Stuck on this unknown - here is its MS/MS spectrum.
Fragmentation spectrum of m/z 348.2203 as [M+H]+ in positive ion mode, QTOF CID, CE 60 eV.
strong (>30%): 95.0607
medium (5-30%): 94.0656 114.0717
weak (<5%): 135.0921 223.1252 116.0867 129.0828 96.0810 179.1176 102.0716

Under [M+H]+, neutral M equals 348.2203 - 1.0073 = 347.2130 Da.
Accurate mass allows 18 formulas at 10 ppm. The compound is C18H26FN5O (+2.5 ppm, 8 rings plus double bonds).
Annotated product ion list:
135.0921 C8H11N2+, loss of C10H16FN3O
114.0717 C6H9FN+, loss of C12H18N4O
95.0607 C5H7N2+, loss of C13H20FN3O
94.0656 C6H8N+, loss of C12H19FN4O
Structural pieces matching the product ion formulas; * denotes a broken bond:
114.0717 *CC1CC(F)CN1C*
95.0607 *Cc1nccn1C
94.0656 *C1(C#N)CCCC1
What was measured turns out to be N1(Cc2nccn2C)CC(F)CC1CN(C)C(=O)C1(C#N)CCCC1, i.e. C18H26FN5O.
